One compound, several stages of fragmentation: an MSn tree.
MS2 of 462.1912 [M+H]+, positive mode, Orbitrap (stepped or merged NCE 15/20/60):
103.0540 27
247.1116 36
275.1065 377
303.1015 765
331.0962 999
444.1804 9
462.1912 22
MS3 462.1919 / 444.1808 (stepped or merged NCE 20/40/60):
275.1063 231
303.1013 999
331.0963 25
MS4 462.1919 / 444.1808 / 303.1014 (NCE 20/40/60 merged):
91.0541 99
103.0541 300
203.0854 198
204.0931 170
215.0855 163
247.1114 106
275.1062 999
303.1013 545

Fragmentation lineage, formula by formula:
C27H28NO6+, minus H2O gives C27H26NO5+, minus C7H11NO2 gives C20H15O3+
{"formula": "C27H27NO6", "class": "Benzofurans", "smiles": "Cc1oc2cc3oc(=O)c(CC(=O)NC(CC(C)C)C(=O)O)c(C)c3cc2c1-c1ccccc1", "name": "EiM07-29288"}
